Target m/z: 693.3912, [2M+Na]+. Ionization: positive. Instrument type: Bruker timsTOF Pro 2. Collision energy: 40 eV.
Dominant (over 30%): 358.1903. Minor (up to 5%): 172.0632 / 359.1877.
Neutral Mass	335.2009
Formula	C18H26FN3O2
Fragments	358.1903 C18H26FN3NaO2+
